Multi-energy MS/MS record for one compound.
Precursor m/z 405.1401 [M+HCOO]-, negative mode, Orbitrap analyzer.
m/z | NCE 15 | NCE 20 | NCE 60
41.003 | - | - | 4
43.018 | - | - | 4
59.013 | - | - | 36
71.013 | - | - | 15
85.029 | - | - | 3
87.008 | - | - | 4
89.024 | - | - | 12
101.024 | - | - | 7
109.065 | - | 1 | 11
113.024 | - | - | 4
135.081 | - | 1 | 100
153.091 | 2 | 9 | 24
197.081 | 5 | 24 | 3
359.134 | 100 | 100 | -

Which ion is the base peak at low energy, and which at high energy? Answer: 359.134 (C16H23O9-) and 135.081 (C9H11O-), respectively.
- Identify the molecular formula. C16H24O9
- Predicted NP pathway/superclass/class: Terpenoids; Monoterpenoids; Iridoids monoterpenoids
- Name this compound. 8-Epideoxyloganic acid
- Resolved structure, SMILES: C12CCC(C)C1C(OC1OC(CO)C(O)C(O)C1O)OC=C2C(=O)O
- Source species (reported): Argylia radiata, Nepeta cataria, Pedicularis verticillata and others
